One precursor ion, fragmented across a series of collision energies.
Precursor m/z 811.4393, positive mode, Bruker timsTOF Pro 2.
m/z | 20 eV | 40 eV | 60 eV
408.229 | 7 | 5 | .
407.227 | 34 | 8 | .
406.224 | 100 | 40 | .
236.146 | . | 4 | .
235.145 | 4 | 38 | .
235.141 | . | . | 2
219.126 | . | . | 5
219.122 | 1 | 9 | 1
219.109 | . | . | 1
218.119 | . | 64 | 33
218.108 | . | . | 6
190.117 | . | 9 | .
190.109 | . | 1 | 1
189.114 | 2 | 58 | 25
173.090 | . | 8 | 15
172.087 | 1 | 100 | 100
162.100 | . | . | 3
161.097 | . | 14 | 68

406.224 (C23H28N5O2+) is most intense at low collision energy but is overtaken by 172.087 (C10H10N3+) at high collision energy.
- State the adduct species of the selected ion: [2M+H]+
- Which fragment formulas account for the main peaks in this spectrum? 406.224 C23H28N5O2+, 235.145 C13H19N2O2+, 218.119 C13H16NO2+, 189.114 C10H13N4+, 172.087 C10H10N3+, 161.097 C11H13O+
- Chemical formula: C23H27N5O2
- Substance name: 2-[(4-tert-butylphenyl)formamido]-N-{1-[4-(1H-1,2,4-triazol-1-yl)phenyl]ethyl}acetamide
- Proposed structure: CC(NC(=O)CNC(=O)c1ccc(C(C)(C)C)cc1)c1ccc(-n2cncn2)cc1
